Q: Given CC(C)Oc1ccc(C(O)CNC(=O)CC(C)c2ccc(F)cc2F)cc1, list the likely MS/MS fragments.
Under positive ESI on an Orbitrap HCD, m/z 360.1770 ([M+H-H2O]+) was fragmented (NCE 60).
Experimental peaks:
masses = np.array([91.0538, 141.0507, 119.0487, 136.0753, 121.0444, 118.0647, 127.0351, 178.1222, 109.0643])
heights = np.array([100, 76, 49, 49, 15, 5, 4, 4, 2])
ion = ["C7H7+", "C8H7F2+", "C8H7O+", "C8H10NO+", "C8H6F+", "C8H8N+", "C7H5F2+", "C11H16NO+", "C7H9O+"]
